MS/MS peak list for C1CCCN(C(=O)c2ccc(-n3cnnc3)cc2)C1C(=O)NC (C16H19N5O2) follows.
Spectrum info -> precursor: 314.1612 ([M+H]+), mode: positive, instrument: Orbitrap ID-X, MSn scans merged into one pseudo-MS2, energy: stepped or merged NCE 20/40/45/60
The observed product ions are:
- over 30%: 314.1609 [C16H20N5O2+], 145.0632 [C8H7N3+], 145.0396, 90.0337 [C6H4N+], 63.0229 [C5H3+]
- 5 to 30%: 257.1397 [C14H17N4O+], 255.1241 [C14H15N4O+], 177.0534, 172.0506 [C9H6N3O+], 135.0552 [C7H7N2O+], 117.0446, 84.0807 [C5H10N+], 81.0334 [C5H5O+], 76.0307 [C6H4+], 64.0181 [C4H2N+]
- up to 5%: 228.1132 [C13H14N3O+], 227.0928 [C12H11N4O+], 174.0663 [C9H8N3O+], 108.0443 [C6H6NO+], 50.0151 [C4H2+]
